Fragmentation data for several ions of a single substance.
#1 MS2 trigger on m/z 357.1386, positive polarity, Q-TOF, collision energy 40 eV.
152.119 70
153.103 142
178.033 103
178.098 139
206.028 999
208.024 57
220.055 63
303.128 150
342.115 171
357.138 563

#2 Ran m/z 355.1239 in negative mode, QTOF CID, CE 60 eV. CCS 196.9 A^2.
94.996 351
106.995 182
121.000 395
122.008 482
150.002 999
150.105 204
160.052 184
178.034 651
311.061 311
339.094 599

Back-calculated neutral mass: 356.1313 from 357.1386 as [M+H]+, 356.1312 from 355.1239 as [M-H]-.
Neutral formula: C18H20N4O2S
Fragment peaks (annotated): from the [M-H]- precursor, 339.094 C17H15N4O2S-; 178.034 C9H8NOS-; 150.002 C7H4NOS-; 122.008 C6H4NS-; 121.000 C6H3NS-
Predicted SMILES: CC(C)(C)c1ncc(NC(=O)c2ccc3c(c2)NC(=O)CCS3)cn1
